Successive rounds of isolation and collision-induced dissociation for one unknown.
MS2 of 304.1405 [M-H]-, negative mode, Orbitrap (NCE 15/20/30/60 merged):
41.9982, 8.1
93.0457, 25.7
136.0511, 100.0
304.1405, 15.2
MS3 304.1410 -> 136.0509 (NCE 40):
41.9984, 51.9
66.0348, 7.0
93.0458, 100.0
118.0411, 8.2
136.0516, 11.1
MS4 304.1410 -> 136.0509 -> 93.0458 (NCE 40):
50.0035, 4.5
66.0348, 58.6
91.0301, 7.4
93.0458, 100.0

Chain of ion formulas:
C14H18N5O3- -(C8H12N2O2)-> C6H6N3O- -(CHNO)-> C5H5N2-
Formula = C14H19N5O3
Smiles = C1CN(C(=O)CC)CC1NC(=O)Nc1ccc(C(N)=O)nc1
